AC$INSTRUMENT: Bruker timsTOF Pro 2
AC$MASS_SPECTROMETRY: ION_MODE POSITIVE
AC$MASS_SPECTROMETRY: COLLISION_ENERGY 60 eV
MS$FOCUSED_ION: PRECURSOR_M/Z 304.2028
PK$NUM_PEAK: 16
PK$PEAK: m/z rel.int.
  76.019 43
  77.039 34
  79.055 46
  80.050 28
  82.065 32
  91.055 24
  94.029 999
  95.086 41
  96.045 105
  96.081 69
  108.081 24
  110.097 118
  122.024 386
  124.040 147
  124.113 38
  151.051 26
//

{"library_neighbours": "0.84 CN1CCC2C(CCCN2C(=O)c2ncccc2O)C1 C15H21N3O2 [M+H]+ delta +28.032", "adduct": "[M+H]+", "neutral_mass": "303.1947", "formula": "C17H25N3O2", "smiles": "CC(C)Oc1cncc(C(=O)N2CCC3(CCCNC3)C2)c1"}
